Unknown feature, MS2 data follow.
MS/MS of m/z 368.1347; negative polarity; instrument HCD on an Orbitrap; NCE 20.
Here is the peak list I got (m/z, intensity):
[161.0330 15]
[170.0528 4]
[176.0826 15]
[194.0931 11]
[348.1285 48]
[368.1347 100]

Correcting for [M-H]-, the parent compound comes out at 368.1347 + 1.0073 = 369.1420 Da.
40 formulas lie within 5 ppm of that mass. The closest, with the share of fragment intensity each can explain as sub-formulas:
C17H22F2N3O2P +0.6 ppm, 100%
C13H19F4N5O3 -1.2 ppm, 100%
C16H18F3N5O2 +1.9 ppm, 100%
C14H23F3N3O3P -2.5 ppm, 100%
C10H20FN7O7 +3.1 ppm, 84%
Same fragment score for C16H18F3N5O2 and C13H19F4N5O3; reported formula C16H18F3N5O2 (error +1.9 ppm, RDBE 9).
Interpreting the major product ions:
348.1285 C16H16F2N5O2-, loss of hydrogen fluoride (FH)
194.0931 C9H12N3O2-, loss of C7H5F3N2
176.0826 C9H10N3O-, loss of C7H7F3N2O
170.0528 C7H6F2N3-, loss of C9H11FN2O2
161.0330 C6H4F3N2-, loss of C10H13N3O2
Here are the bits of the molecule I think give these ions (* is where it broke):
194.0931 *N(*)C(=O)c1n[nH]c2c1CC(C)OC2C
Candidate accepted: C1Cc2[nH]nc(C(F)(F)F)c2CN1C(=O)c1n[nH]c2c1CC(C)OC2C, C16H18F3N5O2.
